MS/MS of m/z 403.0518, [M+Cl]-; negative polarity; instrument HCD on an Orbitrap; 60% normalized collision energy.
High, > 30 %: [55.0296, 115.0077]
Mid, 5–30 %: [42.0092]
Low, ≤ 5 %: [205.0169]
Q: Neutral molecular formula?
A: C14H17ClN6O2S
Q: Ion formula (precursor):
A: C14H17Cl2N6O2S-
Q: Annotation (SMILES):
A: Cn1nnnc1SCC(=O)Nc1cc(Cl)ccc1N1CCOCC1
